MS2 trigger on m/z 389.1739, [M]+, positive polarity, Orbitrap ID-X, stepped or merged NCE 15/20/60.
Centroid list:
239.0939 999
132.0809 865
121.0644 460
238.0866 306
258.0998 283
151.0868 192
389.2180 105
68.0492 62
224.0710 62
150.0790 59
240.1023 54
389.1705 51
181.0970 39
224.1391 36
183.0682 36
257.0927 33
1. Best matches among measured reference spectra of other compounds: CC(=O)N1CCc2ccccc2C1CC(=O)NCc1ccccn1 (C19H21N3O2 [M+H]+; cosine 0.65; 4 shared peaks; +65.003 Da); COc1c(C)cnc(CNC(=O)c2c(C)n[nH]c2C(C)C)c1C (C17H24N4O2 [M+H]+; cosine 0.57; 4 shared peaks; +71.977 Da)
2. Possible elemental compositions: C14H25FN7O3P (+1.0 ppm), C23H23N3O3 (+1.3 ppm), C15H24F5N3O3 (+1.7 ppm); 45 CHNOPSFCl formulas within 5 ppm
3. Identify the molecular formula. C23H23N3O3
4. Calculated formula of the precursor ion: C23H23N3O3+
5. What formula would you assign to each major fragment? 258.0998 C14H14N2O3+, 239.0939 C15H13NO2+, 238.0866 C15H12NO2+, 132.0809 C9H10N+, 121.0644 C8H9O+
6. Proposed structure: CC(=O)Nc1ccc(NC(=O)c2ccoc2CN2c3ccccc3CC2C)cc1
